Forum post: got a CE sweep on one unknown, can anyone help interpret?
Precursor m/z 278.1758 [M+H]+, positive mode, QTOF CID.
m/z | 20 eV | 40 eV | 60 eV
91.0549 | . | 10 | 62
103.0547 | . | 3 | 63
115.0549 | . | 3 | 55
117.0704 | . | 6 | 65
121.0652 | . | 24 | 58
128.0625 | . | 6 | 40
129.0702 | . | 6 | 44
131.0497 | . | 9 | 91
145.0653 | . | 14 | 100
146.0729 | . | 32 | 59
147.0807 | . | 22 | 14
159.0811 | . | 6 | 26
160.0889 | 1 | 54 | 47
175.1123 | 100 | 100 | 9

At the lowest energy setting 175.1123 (C12H15O+) is the base peak; at the highest, 145.0653 (C10H9O+) is.
Question: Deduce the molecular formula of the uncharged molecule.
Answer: C16H23NO3
Question: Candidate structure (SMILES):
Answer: COc1ccc2c(c1)CCCC2CNC(=O)C(C)OC
